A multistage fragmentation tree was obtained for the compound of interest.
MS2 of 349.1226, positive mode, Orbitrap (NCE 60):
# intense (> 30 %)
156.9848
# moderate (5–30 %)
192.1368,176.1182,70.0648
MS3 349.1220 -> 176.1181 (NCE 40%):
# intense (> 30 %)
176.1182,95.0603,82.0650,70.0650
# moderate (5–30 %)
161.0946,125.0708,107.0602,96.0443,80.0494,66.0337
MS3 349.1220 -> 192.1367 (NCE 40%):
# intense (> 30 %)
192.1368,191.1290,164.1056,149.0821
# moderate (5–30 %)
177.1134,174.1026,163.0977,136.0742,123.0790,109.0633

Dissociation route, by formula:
C17H19ClFN4O+ -(C7H5ClFNO)-> C10H14N3+
C17H19ClFN4O+ -(C7H3ClFO)-> C10H16N4+
Adduct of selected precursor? [M+H]+
Proposed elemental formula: C17H18ClFN4O
2D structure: Cc1cc(CNC(=O)c2ccc(F)cc2Cl)nc(N2CCCC2)n1
